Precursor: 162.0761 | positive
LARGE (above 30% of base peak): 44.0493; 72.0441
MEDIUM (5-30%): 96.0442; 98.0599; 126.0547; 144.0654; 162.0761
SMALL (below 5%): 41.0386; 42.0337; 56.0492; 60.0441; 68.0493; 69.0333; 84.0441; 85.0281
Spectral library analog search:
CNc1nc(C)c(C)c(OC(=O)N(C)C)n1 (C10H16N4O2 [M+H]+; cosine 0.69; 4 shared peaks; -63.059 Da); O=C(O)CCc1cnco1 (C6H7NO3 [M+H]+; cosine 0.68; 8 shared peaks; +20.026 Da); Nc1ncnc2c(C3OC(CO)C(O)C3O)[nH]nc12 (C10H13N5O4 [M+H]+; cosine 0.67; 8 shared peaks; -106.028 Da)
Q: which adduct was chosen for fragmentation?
[M+H-H2O]+
Calc. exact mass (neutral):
179.0794
Candidate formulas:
C6H13NO5 (+0.1 ppm), C7H17NS2 (-4.8 ppm)
Formula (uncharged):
C6H13NO5
Assigned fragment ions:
144.0654 C6H10NO3+; 126.0547 C6H8NO2+; 96.0442 C5H6NO+; 72.0441 C3H6NO+; 44.0493 C2H6N+
Loss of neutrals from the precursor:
H2O (water) to 144.0654; H4O2 (two waters) to 126.0547
In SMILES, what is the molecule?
NC1C(O)OC(CO)C(O)C1O
Name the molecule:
D-Galactosamine
Taxa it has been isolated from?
Escherichia coli
Which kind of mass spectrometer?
Orbitrap ID-X, MSn scans merged into one pseudo-MS2
Collision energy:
stepped or merged NCE 15/20/40/60
